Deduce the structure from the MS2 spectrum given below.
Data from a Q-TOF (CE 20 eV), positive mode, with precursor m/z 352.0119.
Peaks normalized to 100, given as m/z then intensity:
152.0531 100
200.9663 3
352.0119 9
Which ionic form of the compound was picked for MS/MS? [M+H]+
Molecular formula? C14H14BrN3OS
Deduced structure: O=C(NC1(c2nccs2)CCCC1)c1ccc(Br)cn1
